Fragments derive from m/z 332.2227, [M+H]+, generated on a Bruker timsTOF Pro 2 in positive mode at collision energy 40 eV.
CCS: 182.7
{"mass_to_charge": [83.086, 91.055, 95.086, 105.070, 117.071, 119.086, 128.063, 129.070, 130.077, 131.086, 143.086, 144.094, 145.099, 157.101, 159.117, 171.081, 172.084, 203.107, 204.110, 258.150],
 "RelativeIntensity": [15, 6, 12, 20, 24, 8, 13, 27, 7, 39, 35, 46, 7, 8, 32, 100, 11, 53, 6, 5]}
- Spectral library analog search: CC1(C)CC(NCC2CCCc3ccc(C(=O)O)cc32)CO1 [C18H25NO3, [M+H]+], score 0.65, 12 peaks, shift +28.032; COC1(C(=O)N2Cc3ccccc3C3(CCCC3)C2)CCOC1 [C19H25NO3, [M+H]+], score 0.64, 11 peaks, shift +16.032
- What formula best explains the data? C20H29NO3
- Product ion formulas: 203.107 C13H15O2+, 171.081 C12H11O+, 144.094 C11H12+, 143.086 C11H11+, 131.086 C10H11+
- What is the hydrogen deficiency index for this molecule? 7
- Deduced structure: CCC1CC(NCC2CCCc3ccc(C(=O)OC)cc32)CCO1
